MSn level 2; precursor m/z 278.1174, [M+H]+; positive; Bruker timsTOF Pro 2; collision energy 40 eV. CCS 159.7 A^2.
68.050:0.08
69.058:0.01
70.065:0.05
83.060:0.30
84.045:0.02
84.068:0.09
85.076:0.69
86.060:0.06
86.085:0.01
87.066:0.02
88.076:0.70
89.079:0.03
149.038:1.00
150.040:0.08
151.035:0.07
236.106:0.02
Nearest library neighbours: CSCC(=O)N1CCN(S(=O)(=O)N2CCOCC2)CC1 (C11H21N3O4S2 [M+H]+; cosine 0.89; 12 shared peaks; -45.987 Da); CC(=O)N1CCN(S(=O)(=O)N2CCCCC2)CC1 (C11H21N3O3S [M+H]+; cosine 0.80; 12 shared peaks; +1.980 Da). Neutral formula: C10H19N3O4S. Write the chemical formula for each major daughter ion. 149.038 C4H9N2O2S+; 88.076 C4H10NO+; 85.076 C4H9N2+; 84.068 C4H8N2+; 83.060 C4H7N2+. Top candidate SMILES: CC(=O)N1CCN(S(=O)(=O)N2CCOCC2)CC1.
